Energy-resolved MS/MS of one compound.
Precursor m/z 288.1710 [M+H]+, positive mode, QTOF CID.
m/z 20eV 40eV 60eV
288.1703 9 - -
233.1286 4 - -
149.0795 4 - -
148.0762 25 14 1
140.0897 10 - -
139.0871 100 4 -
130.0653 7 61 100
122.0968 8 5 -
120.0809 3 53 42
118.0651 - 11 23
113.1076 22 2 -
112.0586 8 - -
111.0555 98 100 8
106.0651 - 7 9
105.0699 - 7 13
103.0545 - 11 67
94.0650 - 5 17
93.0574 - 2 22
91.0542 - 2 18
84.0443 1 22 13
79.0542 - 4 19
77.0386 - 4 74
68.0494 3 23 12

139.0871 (C7H11N2O+) is most intense at low collision energy but is overtaken by 130.0653 (C9H8N+) at high collision energy.
{"fragments": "148.0762 C9H10NO+, 139.0871 C7H11N2O+, 130.0653 C9H8N+, 120.0809 C8H10N+, 118.0651 C8H8N+, 113.1076 C6H13N2+, 111.0555 C5H7N2O+, 105.0699 C8H9+", "formula": "C16H21N3O2", "smiles": "C(=O)(Nc1ccccc1CC)C(=O)N(CC)CC(C)C#N"}
